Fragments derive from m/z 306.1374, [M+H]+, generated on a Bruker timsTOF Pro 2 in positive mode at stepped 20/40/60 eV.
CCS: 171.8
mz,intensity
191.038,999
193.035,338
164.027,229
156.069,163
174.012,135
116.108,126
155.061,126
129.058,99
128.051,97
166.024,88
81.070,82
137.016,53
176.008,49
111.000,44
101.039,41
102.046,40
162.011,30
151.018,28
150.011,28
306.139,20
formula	C16H20ClN3O
smiles	OC1CCC(NCc2c[nH]nc2-c2ccc(Cl)cc2)CC1
name	4-({[3-(4-chlorophenyl)-1H-pyrazol-4-yl]methyl}amino)cyclohexan-1-ol
